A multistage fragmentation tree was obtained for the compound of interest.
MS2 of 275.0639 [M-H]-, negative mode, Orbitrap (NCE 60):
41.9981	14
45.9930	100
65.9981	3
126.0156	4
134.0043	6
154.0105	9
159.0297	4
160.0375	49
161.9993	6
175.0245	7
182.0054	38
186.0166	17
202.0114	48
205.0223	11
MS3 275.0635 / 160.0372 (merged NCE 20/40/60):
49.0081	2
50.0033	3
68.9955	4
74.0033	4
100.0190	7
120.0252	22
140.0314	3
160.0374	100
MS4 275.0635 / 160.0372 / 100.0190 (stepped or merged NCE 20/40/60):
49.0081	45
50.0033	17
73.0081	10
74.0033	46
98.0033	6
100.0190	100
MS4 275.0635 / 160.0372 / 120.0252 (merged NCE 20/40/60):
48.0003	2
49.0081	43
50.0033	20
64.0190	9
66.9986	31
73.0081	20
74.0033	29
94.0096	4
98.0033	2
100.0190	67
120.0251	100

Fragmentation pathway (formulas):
C11H10F3N2O3-, minus C4H5NO3 gives C7H5F3N-, minus F3H3 gives C7H2N-
C11H10F3N2O3-, minus C4H5NO3 gives C7H5F3N-, minus F2H2 gives C7H3FN-
1. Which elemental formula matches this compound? C11H11F3N2O3
2. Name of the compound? flutamide
3. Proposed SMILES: [N+](=O)([O-])c1ccc(NC(=O)C(C)C)cc1C(F)(F)F
